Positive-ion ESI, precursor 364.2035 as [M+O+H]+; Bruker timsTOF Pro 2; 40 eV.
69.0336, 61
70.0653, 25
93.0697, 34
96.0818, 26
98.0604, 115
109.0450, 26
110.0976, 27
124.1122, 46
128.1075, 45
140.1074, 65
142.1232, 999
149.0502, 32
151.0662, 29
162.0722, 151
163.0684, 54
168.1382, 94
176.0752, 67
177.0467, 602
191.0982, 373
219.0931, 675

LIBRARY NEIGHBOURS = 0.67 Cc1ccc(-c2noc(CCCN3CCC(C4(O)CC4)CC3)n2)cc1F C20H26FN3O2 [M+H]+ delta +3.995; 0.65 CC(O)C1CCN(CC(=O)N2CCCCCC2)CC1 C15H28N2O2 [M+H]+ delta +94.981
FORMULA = C19H26FN3O2
SMILES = OCC1CCCN(CCCc2nc(-c3ccc(C)c(F)c3)no2)CC1
